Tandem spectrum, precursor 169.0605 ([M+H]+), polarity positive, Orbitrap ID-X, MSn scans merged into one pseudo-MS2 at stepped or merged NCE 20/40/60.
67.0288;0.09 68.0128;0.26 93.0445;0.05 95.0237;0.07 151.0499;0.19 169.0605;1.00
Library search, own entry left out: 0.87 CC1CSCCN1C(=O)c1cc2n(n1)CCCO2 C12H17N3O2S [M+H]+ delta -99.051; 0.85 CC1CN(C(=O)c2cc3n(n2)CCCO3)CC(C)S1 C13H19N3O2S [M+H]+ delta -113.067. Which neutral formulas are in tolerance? C5H10F2N2S (-0.3 ppm), C7H8N2O3 (-1.6 ppm). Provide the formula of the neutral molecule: C7H8N2O3. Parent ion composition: C7H9N2O3+. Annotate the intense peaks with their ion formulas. 151.0499 C7H7N2O2+; 95.0237 C4H3N2O+; 93.0445 C5H5N2+; 67.0288 C3H3N2+. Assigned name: 6,7-dihydro-5H-pyrazolo[5,1-b][1,3]oxazine-2-carboxylic acid. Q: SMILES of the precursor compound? c1(C(=O)O)cc2n(n1)CCCO2.
